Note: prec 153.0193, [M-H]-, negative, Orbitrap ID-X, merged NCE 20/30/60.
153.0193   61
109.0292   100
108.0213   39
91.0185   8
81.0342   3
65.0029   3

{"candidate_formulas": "C7H6O4 (-0.2 ppm), C5H8F2OS (+1.2 ppm)", "formula": "C7H6O4", "smiles": "O=C(O)c1cccc(O)c1O", "name": "2,3-Dihydroxybenzoic acid"}
